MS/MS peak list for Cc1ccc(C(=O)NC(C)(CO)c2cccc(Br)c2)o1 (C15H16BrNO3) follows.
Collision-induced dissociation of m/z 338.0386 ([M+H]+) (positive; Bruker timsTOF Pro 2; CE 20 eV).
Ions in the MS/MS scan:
S (> 30 %): 126.0560 [C6H8NO2+]
M (5–30 %): 109.0292 [C6H5O2+] 212.9922 [C9H10BrO+]
W (≤ 5 %): 83.0503 [C5H7O+] 91.0551 338.0393 [C15H17BrNO3+]
Ion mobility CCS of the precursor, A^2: 244.6
